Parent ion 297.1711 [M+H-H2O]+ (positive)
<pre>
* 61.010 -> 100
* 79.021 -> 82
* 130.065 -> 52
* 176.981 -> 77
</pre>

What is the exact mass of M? 314.1743. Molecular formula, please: C17H22N4O2. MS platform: Orbitrap ID-X. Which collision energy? 60% (normalized).
